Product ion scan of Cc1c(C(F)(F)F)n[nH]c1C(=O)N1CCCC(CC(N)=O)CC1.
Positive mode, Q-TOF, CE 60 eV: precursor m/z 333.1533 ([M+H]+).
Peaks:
75.005(353)  77.040(22)  79.055(27)  96.082(565)(C6H10N+)  101.021(418)  112.113(48)(C7H14N+)  129.016(305)  140.108(180)(C8H14NO+)  157.022(271)  177.028(1000)(C6H4F3N2O+)
